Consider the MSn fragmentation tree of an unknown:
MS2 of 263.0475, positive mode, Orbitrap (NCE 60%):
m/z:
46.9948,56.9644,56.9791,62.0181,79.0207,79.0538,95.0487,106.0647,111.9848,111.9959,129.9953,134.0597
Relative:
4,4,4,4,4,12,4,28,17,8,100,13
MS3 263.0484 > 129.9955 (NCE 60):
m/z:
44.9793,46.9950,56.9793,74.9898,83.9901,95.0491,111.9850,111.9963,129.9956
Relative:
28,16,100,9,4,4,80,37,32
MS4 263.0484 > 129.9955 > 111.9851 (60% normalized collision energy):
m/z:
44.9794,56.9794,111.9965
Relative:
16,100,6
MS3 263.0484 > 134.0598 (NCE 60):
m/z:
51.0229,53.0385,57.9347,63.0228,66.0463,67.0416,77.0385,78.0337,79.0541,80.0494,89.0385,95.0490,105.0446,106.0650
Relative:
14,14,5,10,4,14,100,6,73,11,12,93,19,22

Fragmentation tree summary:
C12H11N2O3S+ -(C4H3NO2S)-> C8H8NO+
Q: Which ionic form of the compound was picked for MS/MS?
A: [M+H]+
Q: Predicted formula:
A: C12H10N2O3S
Q: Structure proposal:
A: c1nc(C(=O)Nc2ccc(C(=O)O)c(C)c2)cs1
